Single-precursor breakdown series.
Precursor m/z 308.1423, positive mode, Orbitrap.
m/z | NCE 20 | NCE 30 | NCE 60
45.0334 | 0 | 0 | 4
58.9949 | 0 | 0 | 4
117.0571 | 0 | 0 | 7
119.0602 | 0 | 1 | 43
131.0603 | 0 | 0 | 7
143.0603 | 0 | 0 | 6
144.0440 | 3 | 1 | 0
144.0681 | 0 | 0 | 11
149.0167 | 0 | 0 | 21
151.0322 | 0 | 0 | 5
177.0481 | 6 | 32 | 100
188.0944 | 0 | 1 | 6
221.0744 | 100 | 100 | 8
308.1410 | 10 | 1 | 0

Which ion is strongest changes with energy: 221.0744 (C11H13N2OS+) at the low end, 177.0481 (C9H9N2S+) at the high end.
adduct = [M+H]+
fragments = 221.0744 C11H13N2OS+; 177.0481 C9H9N2S+; 149.0167 C7H5N2S+; 144.0681 C9H8N2+; 119.0602 C7H7N2+
formula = C15H21N3O2S
smiles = CCCC(=O)NC(=S)Nc1ccccc1N1CCOCC1
